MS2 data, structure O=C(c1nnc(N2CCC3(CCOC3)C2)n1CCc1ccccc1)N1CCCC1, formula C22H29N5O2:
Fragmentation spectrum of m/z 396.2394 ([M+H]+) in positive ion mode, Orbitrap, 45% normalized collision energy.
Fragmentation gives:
strong | 105.070 [C8H9+] 292.177 [C14H22N5O2+]
medium | 72.081 [C4H10N+] 194.104 [C8H12N5O+]
weak | 79.054 [C6H7+] 103.054 [C8H7+]
